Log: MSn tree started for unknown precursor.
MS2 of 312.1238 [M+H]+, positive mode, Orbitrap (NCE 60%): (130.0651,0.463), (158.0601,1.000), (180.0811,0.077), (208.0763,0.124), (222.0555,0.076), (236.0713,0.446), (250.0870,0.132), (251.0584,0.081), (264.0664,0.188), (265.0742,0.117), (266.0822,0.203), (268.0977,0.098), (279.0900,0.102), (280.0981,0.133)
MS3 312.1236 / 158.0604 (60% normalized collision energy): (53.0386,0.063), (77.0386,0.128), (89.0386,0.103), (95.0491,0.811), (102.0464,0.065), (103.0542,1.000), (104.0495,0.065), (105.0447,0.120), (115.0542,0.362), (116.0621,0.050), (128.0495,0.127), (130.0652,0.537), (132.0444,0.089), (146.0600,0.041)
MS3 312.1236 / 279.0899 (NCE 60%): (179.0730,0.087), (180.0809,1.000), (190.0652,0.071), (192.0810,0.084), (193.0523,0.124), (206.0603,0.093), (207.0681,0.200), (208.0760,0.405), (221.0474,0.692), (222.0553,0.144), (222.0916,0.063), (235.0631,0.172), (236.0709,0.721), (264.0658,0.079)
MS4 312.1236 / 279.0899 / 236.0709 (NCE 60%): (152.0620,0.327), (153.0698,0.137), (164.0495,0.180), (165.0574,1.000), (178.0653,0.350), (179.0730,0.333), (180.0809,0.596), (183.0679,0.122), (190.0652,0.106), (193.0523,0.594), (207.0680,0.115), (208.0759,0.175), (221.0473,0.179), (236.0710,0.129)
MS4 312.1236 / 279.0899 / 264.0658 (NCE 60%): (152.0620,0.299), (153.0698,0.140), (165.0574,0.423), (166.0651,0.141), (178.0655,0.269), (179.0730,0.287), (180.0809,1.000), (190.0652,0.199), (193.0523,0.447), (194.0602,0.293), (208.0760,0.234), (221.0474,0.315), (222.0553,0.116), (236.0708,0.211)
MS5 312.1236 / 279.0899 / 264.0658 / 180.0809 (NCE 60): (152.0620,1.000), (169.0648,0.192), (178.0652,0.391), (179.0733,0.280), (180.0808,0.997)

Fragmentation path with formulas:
C18H18NO4+, minus C8H10O3 gives C10H8NO+
C18H18NO4+, minus CH5O gives C17H13NO3+, minus C2H3O gives C15H10NO2+
C18H18NO4+, minus CH5O gives C17H13NO3+, minus CH3 gives C16H10NO3+
Formula: C18H17NO4
Class: Indoles and derivatives / Indolines
Smiles: COc1cc(OC)cc(OC)c1C=C1C(=O)Nc2ccccc21
